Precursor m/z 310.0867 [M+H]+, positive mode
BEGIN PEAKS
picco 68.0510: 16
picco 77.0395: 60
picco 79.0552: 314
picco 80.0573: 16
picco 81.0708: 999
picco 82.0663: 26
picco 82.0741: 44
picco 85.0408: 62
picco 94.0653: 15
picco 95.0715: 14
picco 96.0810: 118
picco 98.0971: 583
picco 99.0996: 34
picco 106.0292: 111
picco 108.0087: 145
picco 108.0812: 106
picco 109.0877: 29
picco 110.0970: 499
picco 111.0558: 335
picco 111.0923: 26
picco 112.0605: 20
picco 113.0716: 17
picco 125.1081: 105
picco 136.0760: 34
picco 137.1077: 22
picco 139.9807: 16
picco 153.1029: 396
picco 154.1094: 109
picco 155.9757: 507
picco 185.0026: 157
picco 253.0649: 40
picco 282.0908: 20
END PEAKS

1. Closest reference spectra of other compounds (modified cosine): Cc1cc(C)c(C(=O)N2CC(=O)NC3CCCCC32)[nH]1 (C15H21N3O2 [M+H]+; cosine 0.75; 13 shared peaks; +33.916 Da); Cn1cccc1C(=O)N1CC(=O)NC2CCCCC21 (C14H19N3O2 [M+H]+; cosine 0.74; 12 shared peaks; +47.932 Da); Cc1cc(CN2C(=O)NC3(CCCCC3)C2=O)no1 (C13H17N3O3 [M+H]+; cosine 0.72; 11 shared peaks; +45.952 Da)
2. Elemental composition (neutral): C13H15N3O4S
3. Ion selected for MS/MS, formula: C13H16N3O4S+
4. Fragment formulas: 185.0026 C6H5N2O3S+; 155.9757 C5H2NO3S+; 153.1029 C8H13N2O+; 111.0558 C5H7N2O+; 110.0970 C7H12N+; 98.0971 C6H12N+; 81.0708 C6H9+; 79.0552 C6H7+
5. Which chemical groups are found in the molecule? lactam, nitrile, sulfonamide, piperazine, furan
6. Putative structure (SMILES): c1cc(C#N)oc1S(=O)(=O)N1CC(=O)NC2CCCCC21
7. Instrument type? Bruker timsTOF Pro 2
8. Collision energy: 40 eV
9. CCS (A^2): 173.3
